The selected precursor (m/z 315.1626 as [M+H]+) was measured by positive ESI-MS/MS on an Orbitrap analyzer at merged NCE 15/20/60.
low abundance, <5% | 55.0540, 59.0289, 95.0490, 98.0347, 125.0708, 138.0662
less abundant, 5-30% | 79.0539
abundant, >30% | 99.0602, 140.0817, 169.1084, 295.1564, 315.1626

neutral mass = 314.1554
precursor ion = C14H21F2N4O2+
fragments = 295.1564 C14H20FN4O2+; 169.1084 C7H13N4O+; 140.0817 C6H10N3O+; 99.0602 C6H8F+; 98.0347 C3H4N3O+; 95.0490 C6H7O+; 79.0539 C6H7+; 55.0540 C4H7+
neutral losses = FH (hydrogen fluoride) to 295.1564
formula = C14H20F2N4O2
rdbe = 6
groups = amide, piperidine
smiles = O=C(C1CCC(F)(F)CC1)N1CCCC(c2nc(=O)[nH][nH]2)C1
